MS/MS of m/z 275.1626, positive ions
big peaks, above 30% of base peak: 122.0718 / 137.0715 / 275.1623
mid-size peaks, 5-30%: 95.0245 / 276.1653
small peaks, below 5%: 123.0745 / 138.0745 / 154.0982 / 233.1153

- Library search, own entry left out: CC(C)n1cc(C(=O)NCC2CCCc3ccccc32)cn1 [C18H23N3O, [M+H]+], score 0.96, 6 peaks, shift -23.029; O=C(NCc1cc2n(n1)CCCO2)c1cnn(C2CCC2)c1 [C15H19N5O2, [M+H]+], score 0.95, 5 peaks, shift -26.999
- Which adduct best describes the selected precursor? [M+H]+
- Give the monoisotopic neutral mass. 274.1542
- Elemental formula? C13H18N6O
- functional_groups: amide, pyrazole
- Output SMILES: c1(C(=O)NC2CCCn3ncnc32)ccnn1CCC
- Which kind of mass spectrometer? Bruker timsTOF Pro 2
- Collision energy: 20 eV
- CCS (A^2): 166.9
